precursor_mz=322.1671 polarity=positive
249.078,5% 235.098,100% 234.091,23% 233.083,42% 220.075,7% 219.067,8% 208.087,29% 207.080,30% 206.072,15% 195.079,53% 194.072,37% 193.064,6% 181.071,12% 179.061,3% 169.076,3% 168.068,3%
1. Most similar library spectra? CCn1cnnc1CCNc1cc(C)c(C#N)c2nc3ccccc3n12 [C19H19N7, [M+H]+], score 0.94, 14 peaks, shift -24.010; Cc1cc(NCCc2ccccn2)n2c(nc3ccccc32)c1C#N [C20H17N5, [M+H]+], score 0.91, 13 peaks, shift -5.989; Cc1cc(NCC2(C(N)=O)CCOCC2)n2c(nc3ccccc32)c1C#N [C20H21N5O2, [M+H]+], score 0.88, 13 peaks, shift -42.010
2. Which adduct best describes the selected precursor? [M+H]+
3. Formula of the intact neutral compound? C18H19N5O
4. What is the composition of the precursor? C18H20N5O+
5. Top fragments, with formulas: 235.098 C14H11N4+; 233.083 C14H9N4+; 208.087 C13H10N3+; 206.072 C13H8N3+; 194.072 C12H8N3+
6. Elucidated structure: Cc1cc(NCC(C)(C)C(N)=O)n2c(nc3ccccc32)c1C#N
7. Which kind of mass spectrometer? Bruker timsTOF Pro 2
8. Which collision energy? 60 eV
9. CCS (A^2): 179.3
